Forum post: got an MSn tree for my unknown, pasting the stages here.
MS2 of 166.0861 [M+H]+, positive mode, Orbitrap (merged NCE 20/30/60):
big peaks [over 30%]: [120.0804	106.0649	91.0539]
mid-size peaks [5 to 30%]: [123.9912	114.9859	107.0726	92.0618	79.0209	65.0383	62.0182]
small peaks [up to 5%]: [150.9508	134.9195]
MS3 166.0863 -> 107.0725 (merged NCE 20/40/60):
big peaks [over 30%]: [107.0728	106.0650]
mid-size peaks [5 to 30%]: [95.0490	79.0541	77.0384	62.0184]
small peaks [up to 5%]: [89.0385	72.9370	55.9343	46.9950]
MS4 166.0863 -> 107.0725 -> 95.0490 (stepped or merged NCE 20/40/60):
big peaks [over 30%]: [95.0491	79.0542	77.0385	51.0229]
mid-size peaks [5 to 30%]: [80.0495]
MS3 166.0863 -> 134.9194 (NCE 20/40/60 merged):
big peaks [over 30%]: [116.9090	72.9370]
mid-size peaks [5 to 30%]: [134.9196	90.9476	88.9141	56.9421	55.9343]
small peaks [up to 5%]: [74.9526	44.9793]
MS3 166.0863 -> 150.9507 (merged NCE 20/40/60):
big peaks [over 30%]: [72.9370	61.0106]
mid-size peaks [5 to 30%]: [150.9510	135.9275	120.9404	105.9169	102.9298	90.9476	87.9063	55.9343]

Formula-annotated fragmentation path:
C9H12NO2+ -(C2H3O2)-> C7H9N+
Provide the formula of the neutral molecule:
C9H11NO2
Annotated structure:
Cc1ccc(NCC(=O)O)cc1
Proposed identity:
p-Tolylamino-acetic acid
